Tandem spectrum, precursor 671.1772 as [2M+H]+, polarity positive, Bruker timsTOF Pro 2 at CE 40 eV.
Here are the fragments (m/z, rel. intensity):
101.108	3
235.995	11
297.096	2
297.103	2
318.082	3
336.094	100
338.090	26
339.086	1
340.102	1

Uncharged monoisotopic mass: 335.0859. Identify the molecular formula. C16H18ClN3OS. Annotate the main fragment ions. 336.094 C16H19ClN3OS+, 101.108 C5H13N2+. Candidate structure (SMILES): NCC1CCN(C(=O)Cc2csc(-c3ccccc3Cl)n2)C1.
